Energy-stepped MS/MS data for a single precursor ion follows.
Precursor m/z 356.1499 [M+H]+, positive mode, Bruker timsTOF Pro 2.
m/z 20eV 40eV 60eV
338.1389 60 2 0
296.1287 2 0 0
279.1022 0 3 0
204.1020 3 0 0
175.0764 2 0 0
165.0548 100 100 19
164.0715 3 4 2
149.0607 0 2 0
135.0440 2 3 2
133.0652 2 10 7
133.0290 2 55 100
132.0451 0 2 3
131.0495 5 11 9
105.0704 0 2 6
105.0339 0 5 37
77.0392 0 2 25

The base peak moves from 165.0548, C9H9O3+, at the lowest energy to 133.0290, C8H5O2+, at the highest.
{"fragments": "338.1389 C20H20NO4+, 165.0548 C9H9O3+, 133.0290 C8H5O2+, 131.0495 C9H7O+, 105.0339 C7H5O+, 77.0392 C6H5+", "formula": "C20H21NO5", "smiles": "COc1ccc(CNC(=O)CC2CCOc3ccccc32)cc1C(=O)O"}
